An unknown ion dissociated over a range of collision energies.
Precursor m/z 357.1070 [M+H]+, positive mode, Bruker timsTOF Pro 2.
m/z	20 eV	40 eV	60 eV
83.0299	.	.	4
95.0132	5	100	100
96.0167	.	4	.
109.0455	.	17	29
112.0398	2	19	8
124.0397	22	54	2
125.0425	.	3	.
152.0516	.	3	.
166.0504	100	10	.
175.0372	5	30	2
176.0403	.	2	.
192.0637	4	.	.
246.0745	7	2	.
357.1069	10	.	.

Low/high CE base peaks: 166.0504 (C8H8NO3+) / 95.0132 (C5H3O2+).
What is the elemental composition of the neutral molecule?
C16H15F3N2O4
What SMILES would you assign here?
O=C(CCNC(=O)c1ccco1)NCc1ccccc1OC(F)(F)F
